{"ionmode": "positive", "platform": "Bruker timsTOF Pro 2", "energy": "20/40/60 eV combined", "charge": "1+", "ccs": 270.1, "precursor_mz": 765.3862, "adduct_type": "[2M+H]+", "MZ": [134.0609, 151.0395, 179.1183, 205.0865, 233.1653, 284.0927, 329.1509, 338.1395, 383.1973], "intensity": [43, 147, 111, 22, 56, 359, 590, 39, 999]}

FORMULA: C22H26N2O4
SMILES: CCNC(=O)c1ccc(C)c(NC(=O)c2ccc(OC)cc2OCC2CC2)c1
